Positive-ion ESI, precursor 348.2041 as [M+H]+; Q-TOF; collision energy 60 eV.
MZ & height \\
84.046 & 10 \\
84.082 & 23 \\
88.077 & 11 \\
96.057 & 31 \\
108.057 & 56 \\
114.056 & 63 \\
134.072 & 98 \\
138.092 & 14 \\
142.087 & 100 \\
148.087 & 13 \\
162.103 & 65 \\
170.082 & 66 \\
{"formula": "C17H25N5O3", "groups": "amide; aniline nitrogen; piperidine; morpholine", "smiles": "O=C(CCC(=O)N1CCC(Nc2cccnn2)CC1)N1CCOCC1"}
